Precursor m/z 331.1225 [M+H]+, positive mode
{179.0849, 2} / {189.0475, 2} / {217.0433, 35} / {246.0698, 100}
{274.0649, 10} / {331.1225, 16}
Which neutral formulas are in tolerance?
C17H24Cl2O2 (-0.3 ppm), C16H18N4O2S (+0.5 ppm), C13H25ClFO4P (-3.3 ppm); 31 CHNOPSFCl formulas within 5 ppm
What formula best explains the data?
C16H18N4O2S
Calculated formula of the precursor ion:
C16H19N4O2S+
Proposed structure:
C=CCNC(=O)CNC(=O)c1cccc(-n2ccnc2SC)c1
MS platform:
Orbitrap ID-X
Energy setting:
NCE 30%
